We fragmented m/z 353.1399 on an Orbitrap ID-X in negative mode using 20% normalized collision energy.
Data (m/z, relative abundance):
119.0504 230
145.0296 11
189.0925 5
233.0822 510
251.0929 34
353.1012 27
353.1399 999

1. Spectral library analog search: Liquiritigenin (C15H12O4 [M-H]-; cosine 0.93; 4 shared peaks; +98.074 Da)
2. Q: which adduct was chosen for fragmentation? [M-H]-
3. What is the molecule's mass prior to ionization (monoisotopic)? 354.1467
4. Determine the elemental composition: C21H22O5
5. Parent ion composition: C21H21O5-
6. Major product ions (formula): 233.0822 C13H13O4-, 119.0504 C8H7O-
7. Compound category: Phenylpropanoids and polyketides > Flavonoids > Flavans
8. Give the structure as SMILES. COc1cc(O)c(CC=C(C)C)c2c1C(=O)CC(c1ccc(O)cc1)O2
9. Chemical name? Isoxanthohumol(Sophora)
